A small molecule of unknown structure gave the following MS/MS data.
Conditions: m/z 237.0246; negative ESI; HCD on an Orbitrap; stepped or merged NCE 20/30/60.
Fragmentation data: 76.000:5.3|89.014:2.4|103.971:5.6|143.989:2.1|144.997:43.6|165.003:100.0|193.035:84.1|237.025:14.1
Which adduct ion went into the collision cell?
[M-H]-
State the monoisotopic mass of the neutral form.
238.0321
Give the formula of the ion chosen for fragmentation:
C8H8ClF2N2O2-
Note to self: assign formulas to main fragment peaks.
193.035 C7H8ClF2N2-; 165.003 C5H4ClF2N2-; 144.997 C5H3ClFN2-
Suggest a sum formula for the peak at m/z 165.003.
C5H4ClF2N2-
Determine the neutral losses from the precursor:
CO2 (carbon dioxide) to 193.035
Elemental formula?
C8H9ClF2N2O2
What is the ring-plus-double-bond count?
4
Functional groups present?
carboxylic acid; pyrazole; aryl chloride
SMILES:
CC(C(=O)O)n1nc(C(F)F)c(Cl)c1C
